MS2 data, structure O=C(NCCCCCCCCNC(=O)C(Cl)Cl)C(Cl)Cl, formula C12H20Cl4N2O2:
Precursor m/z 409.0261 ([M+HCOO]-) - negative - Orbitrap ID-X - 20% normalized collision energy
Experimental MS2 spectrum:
363.0188	51	C12H19Cl4N2O2-
341.0254	7
299.0476	100	C11H18Cl3N2O-
283.0672	5
279.0659	11	C11H17Cl2N2O2-
44.9978	8
